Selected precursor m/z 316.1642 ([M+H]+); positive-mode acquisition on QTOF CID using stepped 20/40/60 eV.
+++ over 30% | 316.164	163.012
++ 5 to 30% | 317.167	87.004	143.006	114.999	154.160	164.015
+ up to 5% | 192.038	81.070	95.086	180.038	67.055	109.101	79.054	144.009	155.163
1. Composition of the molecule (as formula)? C15H20F3N3O
2. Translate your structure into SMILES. C1CC2(CCCCC2)CCN1C(=O)c1cc(C(F)(F)F)n[nH]1
